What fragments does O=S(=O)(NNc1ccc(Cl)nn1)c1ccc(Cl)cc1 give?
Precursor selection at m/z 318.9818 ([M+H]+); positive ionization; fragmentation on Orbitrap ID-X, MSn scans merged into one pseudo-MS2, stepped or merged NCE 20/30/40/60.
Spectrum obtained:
#1 318.9816, 21.3
#2 180.9839, 4.5
#3 162.9735, 2.3
#4 158.9661, 2.7
#5 144.0195, 46.1
#6 143.0116, 100.0
#7 115.0056, 9.1
#8 113.9977, 6.0
#9 87.9947, 35.3
#10 84.9595, 18.1
#11 81.0445, 2.4
#12 79.0289, 49.6
#13 72.9838, 41.8
#14 64.0181, 19.1
#15 60.9839, 8.9
#16 56.0369, 2.2
#17 54.0337, 6.6
#18 52.0181, 60.7
#19 51.0229, 3.0
